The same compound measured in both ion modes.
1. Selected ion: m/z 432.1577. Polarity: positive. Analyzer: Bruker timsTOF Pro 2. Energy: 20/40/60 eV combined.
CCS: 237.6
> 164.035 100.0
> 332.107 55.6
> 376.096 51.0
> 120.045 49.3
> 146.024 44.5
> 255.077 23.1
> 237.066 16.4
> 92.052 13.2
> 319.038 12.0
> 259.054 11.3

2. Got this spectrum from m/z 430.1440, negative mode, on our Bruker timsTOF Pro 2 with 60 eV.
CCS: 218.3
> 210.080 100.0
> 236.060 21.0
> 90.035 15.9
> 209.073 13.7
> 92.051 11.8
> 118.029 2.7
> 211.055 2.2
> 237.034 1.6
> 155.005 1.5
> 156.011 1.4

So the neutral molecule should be 431.1504 from 432.1577 as [M+H]+, 431.1513 from 430.1440 as [M-H]-.
1. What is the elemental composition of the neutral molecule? C21H25N3O5S
2. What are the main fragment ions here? from the [M+H]+ precursor, 376.096 C17H18N3O5S+; 332.107 C16H18N3O3S+; 164.035 C8H6NO3+; 146.024 C8H4NO2+; 120.045 C7H6NO+
3. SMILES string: CC(C)(C)OC(=O)Nc1ccc(C(=O)Nc2cccc(S(=O)(=O)NC3CC3)c2)cc1
